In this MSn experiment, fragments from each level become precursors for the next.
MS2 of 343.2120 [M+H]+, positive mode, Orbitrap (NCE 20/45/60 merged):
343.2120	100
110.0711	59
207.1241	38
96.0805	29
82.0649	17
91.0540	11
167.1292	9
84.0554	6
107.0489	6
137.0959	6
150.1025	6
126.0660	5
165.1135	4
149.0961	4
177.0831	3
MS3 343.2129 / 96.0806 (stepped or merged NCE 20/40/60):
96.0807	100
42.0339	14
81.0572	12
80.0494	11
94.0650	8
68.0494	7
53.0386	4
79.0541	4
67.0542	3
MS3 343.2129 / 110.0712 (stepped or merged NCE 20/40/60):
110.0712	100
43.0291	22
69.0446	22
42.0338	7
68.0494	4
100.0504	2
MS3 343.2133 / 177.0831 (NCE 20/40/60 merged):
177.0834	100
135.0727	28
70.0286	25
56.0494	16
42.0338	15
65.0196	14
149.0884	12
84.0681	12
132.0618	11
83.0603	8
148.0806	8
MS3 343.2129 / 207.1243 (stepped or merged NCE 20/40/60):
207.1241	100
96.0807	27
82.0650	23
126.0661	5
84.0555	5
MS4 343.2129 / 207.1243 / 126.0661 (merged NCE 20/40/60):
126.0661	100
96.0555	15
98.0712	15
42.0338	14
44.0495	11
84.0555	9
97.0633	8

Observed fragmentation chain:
C19H27N4O2+, minus C13H17N3O2 gives C6H10N+
C19H27N4O2+, minus C14H19NO2 gives C5H8N3+
C19H27N4O2+, minus C9H12O gives C10H15N4O+
{"formula": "C19H26N4O2", "smiles": "CC(C)c1cccc(OCC(=O)N2CCC(c3nncn3C)CC2)c1"}
